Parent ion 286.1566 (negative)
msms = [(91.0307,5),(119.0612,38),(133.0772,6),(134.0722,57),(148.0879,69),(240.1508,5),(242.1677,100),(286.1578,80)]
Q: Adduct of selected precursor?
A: [M-H]-
Q: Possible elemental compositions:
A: C16H21N3O2 (+1.7 ppm), C13H25ClF3N (+3.9 ppm), C11H21F4N3O (+6.3 ppm); 14 CHNOPSFCl formulas within 10 ppm
Q: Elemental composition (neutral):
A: C16H21N3O2
Q: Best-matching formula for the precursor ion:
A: C16H20N3O2-
Q: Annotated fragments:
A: 242.1677 C15H20N3-, 148.0879 C8H10N3-, 134.0722 C7H8N3-
Q: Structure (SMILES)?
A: c1cc(N2CC3CCC(C2)C(C(=O)O)C3)nc(C2CC2)n1
Q: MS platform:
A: Bruker timsTOF Pro 2
Q: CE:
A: 40 eV
Q: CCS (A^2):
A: 176.8
